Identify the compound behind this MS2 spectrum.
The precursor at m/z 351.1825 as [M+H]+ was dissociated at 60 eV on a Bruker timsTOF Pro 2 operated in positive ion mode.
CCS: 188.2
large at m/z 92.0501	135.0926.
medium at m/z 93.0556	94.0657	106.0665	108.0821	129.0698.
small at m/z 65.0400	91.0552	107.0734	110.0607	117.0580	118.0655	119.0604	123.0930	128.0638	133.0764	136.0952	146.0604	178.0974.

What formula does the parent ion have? C20H23N4O2+. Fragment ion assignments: 135.0926 C8H11N2+; 94.0657 C6H8N+; 92.0501 C6H6N+. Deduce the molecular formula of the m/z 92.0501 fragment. C6H6N+. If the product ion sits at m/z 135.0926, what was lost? C12H12N2O2. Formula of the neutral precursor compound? C20H22N4O2. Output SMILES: COc1ccc(CNCC2CC(=O)N(C)C2c2ccncc2)cc1C#N.
